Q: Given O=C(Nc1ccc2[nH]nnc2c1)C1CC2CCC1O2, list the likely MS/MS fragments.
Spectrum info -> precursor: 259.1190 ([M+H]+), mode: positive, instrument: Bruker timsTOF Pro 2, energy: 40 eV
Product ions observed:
259.1188 40% (C13H15N4O2+),
161.0461 19% (C7H5N4O+),
136.0520 10%,
135.0670 100% (C6H7N4+),
134.0597 5%,
133.0514 3% (C6H5N4+),
107.0611 27%,
105.0459 5%,
105.0425 2%,
97.0671 2% (C6H9O+),
90.0358 3%,
81.0689 2% (C6H9+),
81.0337 13% (C5H5O+),
80.0498 38% (C5H6N+),
79.0542 26% (C6H7+),
77.0389 9% (C6H5+)
CCS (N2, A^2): 167.0
